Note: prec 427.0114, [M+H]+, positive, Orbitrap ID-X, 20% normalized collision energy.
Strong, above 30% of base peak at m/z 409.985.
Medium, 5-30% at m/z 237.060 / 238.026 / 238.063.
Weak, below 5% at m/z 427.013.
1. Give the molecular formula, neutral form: C20H15BrN2O2S
2. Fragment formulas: 409.985 C20H13BrNO2S+
3. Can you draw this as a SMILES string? NCCN1C(=O)c2cccc3c(Sc4ccc(Br)cc4)ccc(c23)C1=O
4. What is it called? MCL-1/BCL-2-IN-2
